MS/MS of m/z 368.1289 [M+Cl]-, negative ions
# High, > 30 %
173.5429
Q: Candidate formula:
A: C19H19N5O
Q: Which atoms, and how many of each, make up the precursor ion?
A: C19H19ClN5O-
Q: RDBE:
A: 13
Q: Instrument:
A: Orbitrap ID-X
Q: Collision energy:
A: stepped or merged NCE 15/20/60
